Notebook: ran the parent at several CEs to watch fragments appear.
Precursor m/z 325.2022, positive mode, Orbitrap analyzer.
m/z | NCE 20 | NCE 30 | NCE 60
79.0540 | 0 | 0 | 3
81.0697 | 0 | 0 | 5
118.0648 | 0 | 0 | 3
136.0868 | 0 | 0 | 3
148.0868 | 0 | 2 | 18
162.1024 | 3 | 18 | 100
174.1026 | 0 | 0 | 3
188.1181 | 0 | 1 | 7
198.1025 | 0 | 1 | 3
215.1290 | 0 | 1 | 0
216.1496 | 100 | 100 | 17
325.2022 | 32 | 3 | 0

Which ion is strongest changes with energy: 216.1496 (C13H18N3+) at the low end, 162.1024 (C9H12N3+) at the high end.
- Which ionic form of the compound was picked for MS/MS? [M+H]+
- Deduce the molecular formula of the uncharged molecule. C19H24N4O
- What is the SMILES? Cc1cccc(OCC2CCCN(c3cc(C4CC4)ncn3)C2)n1
